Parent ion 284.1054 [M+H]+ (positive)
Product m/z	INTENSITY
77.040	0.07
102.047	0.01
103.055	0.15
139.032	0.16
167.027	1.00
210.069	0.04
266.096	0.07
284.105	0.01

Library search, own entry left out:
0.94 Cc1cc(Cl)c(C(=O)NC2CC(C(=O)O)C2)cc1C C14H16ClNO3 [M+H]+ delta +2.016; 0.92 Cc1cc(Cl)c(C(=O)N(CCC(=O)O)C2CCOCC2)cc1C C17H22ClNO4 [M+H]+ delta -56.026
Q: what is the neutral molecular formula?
C14H18ClNO3
Precursor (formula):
C14H19ClNO3+
Diagnostic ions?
77.040 = phenyl
Which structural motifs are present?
carboxylic acid; amide; benzene ring; aryl chloride
Structure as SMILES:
Cc1cc(Cl)c(C(=O)NC(C)C(C)C(=O)O)cc1C
Which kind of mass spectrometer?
Bruker timsTOF Pro 2
CE:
stepped 20/40/60 eV
CCS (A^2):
162.5
